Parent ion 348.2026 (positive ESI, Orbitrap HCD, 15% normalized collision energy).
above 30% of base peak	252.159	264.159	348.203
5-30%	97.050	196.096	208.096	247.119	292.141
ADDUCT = [M+H]+
FORMULA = C17H25N5O3
FRAGMENTS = 292.141 C13H18N5O3+; 264.159 C15H22NO3+; 252.159 C14H22NO3+
SMILES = CCOc1cc(CNc2ncn[nH]2)ccc1OCC(=O)NC(C)(C)C
